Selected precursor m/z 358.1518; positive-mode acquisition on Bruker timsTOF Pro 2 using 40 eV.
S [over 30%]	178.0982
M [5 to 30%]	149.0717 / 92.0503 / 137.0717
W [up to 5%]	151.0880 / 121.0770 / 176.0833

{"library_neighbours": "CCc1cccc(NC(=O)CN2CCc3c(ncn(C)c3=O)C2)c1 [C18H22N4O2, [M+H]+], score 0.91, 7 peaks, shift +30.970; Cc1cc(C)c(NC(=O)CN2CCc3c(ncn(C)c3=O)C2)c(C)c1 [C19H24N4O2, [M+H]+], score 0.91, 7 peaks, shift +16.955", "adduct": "[M+H]+", "candidate_formulas": "C17H19N5O4 (+2.3 ppm), C12H25F2N5OS2 (-6.5 ppm), C10H24N5O7P (+8.9 ppm); 64 CHNOPSFCl formulas within 10 ppm", "formula": "C17H19N5O4", "fragments": "178.0982 C9H12N3O+, 149.0717 C8H9N2O+, 137.0717 C7H9N2O+", "groups": "amide; tertiary amine; nitro; benzene ring; pyrimidine", "smiles": "CN(C(=O)CN1CCc2c(ncn(C)c2=O)C1)c1ccc([N+](=O)[O-])cc1"}
